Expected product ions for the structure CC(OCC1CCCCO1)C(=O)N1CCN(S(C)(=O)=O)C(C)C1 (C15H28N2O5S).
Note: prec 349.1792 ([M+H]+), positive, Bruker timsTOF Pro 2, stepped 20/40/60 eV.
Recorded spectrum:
79.054 12 C6H7+
81.070 36 C6H9+
85.076 10
97.076 5 C5H9N2+
98.084 3 C5H10N2+
99.081 40 C6H11O+
101.108 5 C5H13N2+
122.028 2 C3H8NO2S+
143.107 20 C8H15O2+
179.085 36
181.082 3
205.101 11 C8H17N2O2S+
233.095 11 C9H17N2O3S+
251.106 23 C9H19N2O4S+
349.180 100 C15H29N2O5S+
Collision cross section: 175.4
